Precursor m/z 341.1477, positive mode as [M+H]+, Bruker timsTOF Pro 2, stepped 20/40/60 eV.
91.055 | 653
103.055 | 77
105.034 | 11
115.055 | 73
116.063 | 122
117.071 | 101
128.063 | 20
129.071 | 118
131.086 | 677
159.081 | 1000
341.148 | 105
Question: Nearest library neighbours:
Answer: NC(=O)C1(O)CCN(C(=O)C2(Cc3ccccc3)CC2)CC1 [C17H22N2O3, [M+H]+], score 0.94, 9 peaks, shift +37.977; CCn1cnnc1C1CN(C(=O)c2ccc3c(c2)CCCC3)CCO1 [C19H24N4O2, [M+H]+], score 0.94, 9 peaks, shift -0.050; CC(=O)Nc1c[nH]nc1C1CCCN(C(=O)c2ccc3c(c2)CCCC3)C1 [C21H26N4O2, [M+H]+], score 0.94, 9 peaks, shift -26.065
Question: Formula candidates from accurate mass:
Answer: C17H19F3N2O2 (+1.6 ppm), C12H20ClF3N6 (+4.2 ppm), C9H21ClN8O4 (+8.8 ppm); 61 CHNOPSFCl formulas within 10 ppm
Question: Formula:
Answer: C17H19F3N2O2
Question: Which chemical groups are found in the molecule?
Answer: amide, benzene ring, pyrrolidine, trifluoromethyl
Question: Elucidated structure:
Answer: NC(=O)C1CN(C(=O)C2(Cc3ccccc3)CC2)CC1C(F)(F)F
Question: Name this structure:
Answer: (3S,4S)-1-(1-benzylcyclopropanecarbonyl)-4-(trifluoromethyl)pyrrolidine-3-carboxamide
